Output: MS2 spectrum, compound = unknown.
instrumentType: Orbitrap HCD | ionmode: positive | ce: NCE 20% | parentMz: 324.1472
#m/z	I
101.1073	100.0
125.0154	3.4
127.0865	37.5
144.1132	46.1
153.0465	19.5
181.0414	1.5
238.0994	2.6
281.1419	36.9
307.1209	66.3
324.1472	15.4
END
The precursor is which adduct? [M+H]+. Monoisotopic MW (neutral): 323.1401. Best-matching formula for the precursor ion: C16H23ClN3O2+. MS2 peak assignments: 307.1209 C16H20ClN2O2+, 281.1419 C15H22ClN2O+, 153.0465 C9H10Cl+, 144.1132 C6H14N3O+, 127.0865 C6H11N2O+, 125.0154 C7H6Cl+, 101.1073 C5H13N2+. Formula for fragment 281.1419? C15H22ClN2O+. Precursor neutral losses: H3N (ammonia) to 307.1209, CHNO (isocyanic acid) to 281.1419. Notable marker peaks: 125.0154 = chlorobenzyl. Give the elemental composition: C16H22ClN3O2. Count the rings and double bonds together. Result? 7. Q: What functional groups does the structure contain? amide, urea, benzene ring, aryl chloride. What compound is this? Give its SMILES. CC(Cc1cccc(Cl)c1)C(=O)N1CCCN(C(N)=O)CC1.
